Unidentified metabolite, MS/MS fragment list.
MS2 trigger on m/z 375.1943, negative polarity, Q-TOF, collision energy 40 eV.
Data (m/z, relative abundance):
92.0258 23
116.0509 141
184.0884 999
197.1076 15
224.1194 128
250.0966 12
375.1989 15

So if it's [M-H]-, the molecule itself is 375.1943 + 1.0073 = 376.2016 Da.
For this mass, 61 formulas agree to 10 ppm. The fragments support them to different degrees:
C21H24N6O +1.1 ppm, 100%
C18H25FN6O2 -1.9 ppm, 99%
C19H29N4O2P -3.3 ppm, 99%
C20H29ClN4O -3.8 ppm, 99%
C20H28N2O5 +4.7 ppm, 100%
Fragment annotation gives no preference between C21H24N6O and C20H28N2O5; C21H24N6O is the formula (+1.1 ppm, RDBE 13).
Annotated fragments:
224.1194 C14H14N3-, loss of C7H9N3O
184.0884 C11H10N3-, loss of C10H13N3O
116.0509 C8H6N-, loss of C13H17N5O
It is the C21H24N6O compound drawn as c1(NC2CCC(=O)NC2c2cnn(CC)c2)ccnc(Cc2ccccc2)n1.
Positional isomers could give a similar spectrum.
